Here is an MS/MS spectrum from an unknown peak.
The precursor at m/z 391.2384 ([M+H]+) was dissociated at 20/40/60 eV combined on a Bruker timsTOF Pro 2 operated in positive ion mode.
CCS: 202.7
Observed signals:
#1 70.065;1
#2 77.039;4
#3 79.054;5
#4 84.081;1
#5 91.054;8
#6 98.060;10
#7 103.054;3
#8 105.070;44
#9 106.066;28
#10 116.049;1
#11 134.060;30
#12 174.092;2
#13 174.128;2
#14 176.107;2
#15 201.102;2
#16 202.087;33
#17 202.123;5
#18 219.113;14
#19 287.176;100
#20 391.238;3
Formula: C25H30N2O2
Smiles: CC(c1ccccc1)N(C(=O)c1ccc(CN2CCCC2=O)cc1)C1CCCC1
Name: N-cyclopentyl-4-[(2-oxopyrrolidin-1-yl)methyl]-N-(1-phenylethyl)benzamide
